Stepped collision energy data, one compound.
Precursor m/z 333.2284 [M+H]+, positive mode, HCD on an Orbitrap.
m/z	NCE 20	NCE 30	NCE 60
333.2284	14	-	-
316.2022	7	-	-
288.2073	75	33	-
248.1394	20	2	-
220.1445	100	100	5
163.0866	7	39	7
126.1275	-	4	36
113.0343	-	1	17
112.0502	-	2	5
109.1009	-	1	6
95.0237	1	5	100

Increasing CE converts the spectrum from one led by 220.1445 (C12H18N3O+) to one led by 95.0237 (C4H3N2O+).
Fragments: 288.2073 C17H26N3O+, 248.1394 C13H18N3O2+, 220.1445 C12H18N3O+, 163.0866 C9H11N2O+, 126.1275 C8H16N+, 113.0343 C4H5N2O2+, 95.0237 C4H3N2O+
Formula: C18H28N4O2
Smiles: CC1(C)CCC(NC(=O)c2ccnn2C2CCCC2)(C(N)=O)CC1
